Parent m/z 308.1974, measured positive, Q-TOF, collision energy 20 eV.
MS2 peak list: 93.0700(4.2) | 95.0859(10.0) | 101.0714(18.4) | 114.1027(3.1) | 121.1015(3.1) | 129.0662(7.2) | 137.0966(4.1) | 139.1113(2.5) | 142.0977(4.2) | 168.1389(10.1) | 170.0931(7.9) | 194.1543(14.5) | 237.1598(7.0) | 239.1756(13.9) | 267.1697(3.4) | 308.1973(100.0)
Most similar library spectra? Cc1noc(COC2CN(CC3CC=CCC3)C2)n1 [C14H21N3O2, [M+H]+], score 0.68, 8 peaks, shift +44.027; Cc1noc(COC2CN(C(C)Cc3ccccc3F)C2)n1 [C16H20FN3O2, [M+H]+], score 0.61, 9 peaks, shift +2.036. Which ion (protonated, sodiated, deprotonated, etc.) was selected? [M+H]+. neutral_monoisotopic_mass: 307.1896. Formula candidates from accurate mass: C16H25N3O3 (+1.7 ppm), C15H30ClNO3 (-4.2 ppm), C14H22FN7 (-6.3 ppm), C13H29N3O3S (-9.2 ppm); 14 CHNOPSFCl formulas within 10 ppm. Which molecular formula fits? C16H25N3O3. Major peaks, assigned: 194.1543 C12H20NO+, 168.1389 C10H18NO+, 101.0714 C4H9N2O+. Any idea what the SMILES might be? Cc1noc(COC2CN(C3CCCC34CCOCC4)C2)n1.
